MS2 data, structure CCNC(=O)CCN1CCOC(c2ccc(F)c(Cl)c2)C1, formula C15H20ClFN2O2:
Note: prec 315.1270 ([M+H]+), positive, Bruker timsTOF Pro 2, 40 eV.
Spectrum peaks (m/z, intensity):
strong (>30%): 198.049 [C10H10ClFN+] 228.059 [C11H12ClFNO+]
medium (5-30%): 121.046 [C8H6F+] 135.048 [C8H6FN+] 143.006 [C7H5ClF+] 148.056 [C9H7FN+] 157.022 [C8H7ClF+] 163.080 [C10H10FN+] 169.020
Ion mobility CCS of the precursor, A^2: 177.9
